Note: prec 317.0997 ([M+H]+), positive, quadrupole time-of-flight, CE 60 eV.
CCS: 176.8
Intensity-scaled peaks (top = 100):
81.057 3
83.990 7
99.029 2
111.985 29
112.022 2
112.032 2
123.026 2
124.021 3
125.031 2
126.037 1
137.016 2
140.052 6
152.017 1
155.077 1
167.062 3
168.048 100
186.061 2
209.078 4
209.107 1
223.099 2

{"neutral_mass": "316.0915", "formula": "C13H20N2O3S2", "rdbe": "5", "smiles": "CC1C(NC(=O)c2csc(C(C)(C)C)n2)CCS1(=O)=O"}
